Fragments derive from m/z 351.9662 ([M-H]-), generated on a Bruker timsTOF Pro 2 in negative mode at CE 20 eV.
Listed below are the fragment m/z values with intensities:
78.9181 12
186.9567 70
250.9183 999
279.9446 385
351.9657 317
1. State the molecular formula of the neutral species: C11H13BrFNO4S
2. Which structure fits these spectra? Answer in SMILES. Cc1cc(F)c(Br)cc1S(=O)(=O)N(C)C(C)C(=O)O
3. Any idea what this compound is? 2-(N-methyl-5-bromo-4-fluoro-2-methylbenzenesulfonamido)propanoic acid
